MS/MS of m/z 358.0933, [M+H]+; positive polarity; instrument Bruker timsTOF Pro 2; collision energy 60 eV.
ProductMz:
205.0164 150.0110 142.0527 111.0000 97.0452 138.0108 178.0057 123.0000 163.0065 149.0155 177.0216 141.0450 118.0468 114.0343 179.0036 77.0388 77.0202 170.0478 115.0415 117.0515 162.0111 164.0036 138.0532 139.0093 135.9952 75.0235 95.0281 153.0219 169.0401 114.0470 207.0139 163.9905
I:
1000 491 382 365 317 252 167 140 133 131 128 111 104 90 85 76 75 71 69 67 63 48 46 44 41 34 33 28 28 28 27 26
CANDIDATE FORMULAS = C10H13FN9O3P (-0.8 ppm), C16H15ClF3N3O (+1.3 ppm), C16H17F2NO4S (+3.9 ppm), C16H18ClF2N3S (-5.0 ppm); 102 CHNOPSFCl formulas within 10 ppm
FORMULA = C16H15ClF3N3O
FRAGMENTS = 205.0164 C10H6ClN2O+; 177.0216 C9H6ClN2+; 141.0450 C9H5N2+; 111.0000 C6H4Cl+; 97.0452 C6H6F+
SMILES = O=C(c1cnn(-c2cccc(Cl)c2)c1)N1CCC(C(F)(F)F)CC1
